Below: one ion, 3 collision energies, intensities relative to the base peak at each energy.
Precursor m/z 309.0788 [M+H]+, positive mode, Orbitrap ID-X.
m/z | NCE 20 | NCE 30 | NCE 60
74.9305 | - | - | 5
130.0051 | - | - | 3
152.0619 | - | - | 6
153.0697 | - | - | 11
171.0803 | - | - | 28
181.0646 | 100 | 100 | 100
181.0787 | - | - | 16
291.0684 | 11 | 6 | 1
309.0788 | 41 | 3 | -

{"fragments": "291.0684 C18H12ClN2+; 181.0646 C13H9O+; 153.0697 C12H9+", "formula": "C18H13ClN2O", "smiles": "c1(C(=O)Nc2ccc(Cl)cn2)ccc2c3c(cccc13)CC2"}
